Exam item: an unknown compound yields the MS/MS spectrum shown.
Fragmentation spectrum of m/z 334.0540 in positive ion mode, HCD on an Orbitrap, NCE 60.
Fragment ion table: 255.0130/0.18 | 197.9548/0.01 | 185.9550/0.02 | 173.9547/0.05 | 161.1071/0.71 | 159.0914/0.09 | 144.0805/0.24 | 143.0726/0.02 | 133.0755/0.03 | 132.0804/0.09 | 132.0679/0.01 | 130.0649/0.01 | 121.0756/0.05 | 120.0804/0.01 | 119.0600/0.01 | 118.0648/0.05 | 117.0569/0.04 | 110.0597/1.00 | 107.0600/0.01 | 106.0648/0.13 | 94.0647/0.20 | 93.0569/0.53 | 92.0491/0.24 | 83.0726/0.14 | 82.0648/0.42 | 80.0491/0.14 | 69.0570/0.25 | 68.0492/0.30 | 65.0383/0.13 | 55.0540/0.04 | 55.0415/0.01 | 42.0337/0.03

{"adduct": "[M+H]+", "neutral_mass": "333.0477", "precursor_ion": "C15H17BrN3O+", "fragments": "161.1071 C10H13N2+; 93.0569 C6H7N+; 82.0648 C5H8N+; 69.0570 C4H7N+; 68.0492 C4H6N+", "formula": "C15H16BrN3O", "rdbe": "9", "name": "3-bromo-4-({1-[(pyridin-2-yl)methyl]pyrrolidin-3-yl}oxy)pyridine", "smiles": "Brc1cnccc1OC1CCN(Cc2ccccn2)C1"}
